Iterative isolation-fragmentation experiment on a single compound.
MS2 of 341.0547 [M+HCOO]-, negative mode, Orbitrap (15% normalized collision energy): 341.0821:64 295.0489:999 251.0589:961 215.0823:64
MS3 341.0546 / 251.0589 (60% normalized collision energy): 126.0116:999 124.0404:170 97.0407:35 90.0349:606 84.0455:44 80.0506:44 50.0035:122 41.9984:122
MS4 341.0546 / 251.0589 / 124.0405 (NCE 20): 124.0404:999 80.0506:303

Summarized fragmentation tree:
C14H14ClN2O6-, minus C2H2O4 gives C12H12ClN2O2-, minus C6H6ClN gives C6H6NO2-
FORMULA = C13H13ClN2O4
SMILES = O=C(CNC(=O)C1CC1)Nc1ccc(Cl)c(C(=O)O)c1
